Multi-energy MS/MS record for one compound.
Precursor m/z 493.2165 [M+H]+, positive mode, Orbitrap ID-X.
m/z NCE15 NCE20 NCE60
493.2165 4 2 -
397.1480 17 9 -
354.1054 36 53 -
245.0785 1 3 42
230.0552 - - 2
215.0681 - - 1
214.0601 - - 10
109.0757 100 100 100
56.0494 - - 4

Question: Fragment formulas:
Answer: 397.1480 C18H20F3N4O3+, 245.0785 C12H12F3O2+, 109.0757 C6H9N2+
Question: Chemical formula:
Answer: C23H27F3N6O3
Question: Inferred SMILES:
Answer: COc1ccc(C2CC(C(F)(F)F)n3ncc(C(=O)N(C)Cc4cnn(C)c4C)c3N2)cc1OC
